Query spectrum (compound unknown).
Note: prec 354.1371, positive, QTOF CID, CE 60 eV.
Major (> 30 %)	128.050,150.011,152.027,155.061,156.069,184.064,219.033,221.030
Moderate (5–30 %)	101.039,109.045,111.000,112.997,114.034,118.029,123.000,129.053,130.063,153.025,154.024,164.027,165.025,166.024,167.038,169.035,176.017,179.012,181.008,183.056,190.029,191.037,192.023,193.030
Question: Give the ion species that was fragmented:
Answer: [M+H]+
Question: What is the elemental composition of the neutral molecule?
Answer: C20H20ClN3O
Question: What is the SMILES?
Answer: Cc1cc(C)c(NC(=O)c2cnn(-c3ccccc3Cl)c2C)c(C)c1
